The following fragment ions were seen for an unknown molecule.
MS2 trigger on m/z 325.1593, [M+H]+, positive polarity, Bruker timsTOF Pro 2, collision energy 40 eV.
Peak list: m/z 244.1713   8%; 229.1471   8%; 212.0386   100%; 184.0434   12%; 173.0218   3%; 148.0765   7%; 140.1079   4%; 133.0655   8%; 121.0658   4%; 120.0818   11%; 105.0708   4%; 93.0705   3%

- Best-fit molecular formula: C16H24N2O3S
- Proposed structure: Cc1cc(S(N)(=O)=O)cc(C(=O)N2CCCCCC2C)c1C
